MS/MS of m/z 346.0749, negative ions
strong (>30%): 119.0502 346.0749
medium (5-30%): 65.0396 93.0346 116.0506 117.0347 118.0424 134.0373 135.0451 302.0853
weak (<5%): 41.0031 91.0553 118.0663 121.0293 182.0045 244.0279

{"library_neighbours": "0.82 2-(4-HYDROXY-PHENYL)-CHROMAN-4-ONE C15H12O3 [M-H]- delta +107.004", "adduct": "[M-H]-", "neutral_mass": "347.0827", "formula": "C17H17NO5S", "smiles": "O=C(O)c1cccc(CCNS(=O)(=O)c2ccc3c(c2)CCO3)c1", "name": "3-[2-(2,3-dihydro-1-benzofuran-5-sulfonamido)ethyl]benzoic acid", "instrument": "Orbitrap ID-X, MSn scans merged into one pseudo-MS2", "collision_energy": "NCE 20/40/45/60 merged"}
